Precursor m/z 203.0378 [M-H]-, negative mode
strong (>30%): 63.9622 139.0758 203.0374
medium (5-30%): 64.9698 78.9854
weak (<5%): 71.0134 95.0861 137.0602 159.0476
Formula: C8H12O4S
Fragments: 159.0476 C7H11O2S-, 139.0758 C8H11O2-, 95.0861 C7H11-, 78.9854 CH3O2S-, 64.9698 HO2S-, 63.9622 O2S-
Groups: carboxylic acid; sulfone
Smiles: O=C(O)C1CC12CCS(=O)(=O)CC2
Instrument: Orbitrap ID-X
Collision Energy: merged NCE 20/30/60
